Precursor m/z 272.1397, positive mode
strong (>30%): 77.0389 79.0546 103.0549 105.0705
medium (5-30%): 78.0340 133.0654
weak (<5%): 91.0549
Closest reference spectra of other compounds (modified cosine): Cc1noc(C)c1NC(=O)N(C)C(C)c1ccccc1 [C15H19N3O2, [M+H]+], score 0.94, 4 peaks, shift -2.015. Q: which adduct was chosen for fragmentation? [M+H]+. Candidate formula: C15H17N3O2. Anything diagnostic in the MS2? 77.0389 = phenyl. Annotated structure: Cc1cc(C)cc(C(=O)NC(c2ncon2)C2CC2)c1. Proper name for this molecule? N-[cyclopropyl(1,2,4-oxadiazol-3-yl)methyl]-3,5-dimethylbenzamide. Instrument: Bruker timsTOF Pro 2. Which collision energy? 60 eV. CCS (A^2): 164.2.
